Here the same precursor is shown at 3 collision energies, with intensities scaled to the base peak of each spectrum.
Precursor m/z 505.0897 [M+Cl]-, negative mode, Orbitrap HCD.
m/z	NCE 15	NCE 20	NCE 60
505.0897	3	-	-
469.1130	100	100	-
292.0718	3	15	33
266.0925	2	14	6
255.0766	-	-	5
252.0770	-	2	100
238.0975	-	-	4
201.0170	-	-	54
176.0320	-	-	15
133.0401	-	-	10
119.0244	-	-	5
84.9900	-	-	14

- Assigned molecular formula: C23H17F3N4O4
- Compound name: 2-{3-benzyl-2,4-dioxo-1H,2H,3H,4H-pyrido[3,2-d]pyrimidin-1-yl}-N-[4-(trifluoromethoxy)phenyl]acetamide
- Give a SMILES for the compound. O=C(Cn1c(=O)n(Cc2ccccc2)c(=O)c2ncccc21)Nc1ccc(OC(F)(F)F)cc1
